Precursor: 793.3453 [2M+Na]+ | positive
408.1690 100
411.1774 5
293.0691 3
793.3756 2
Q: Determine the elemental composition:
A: C16H27N5O4S
Q: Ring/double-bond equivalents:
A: 6
Q: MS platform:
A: Bruker timsTOF Pro 2
Q: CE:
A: 20 eV
Q: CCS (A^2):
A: 272.6
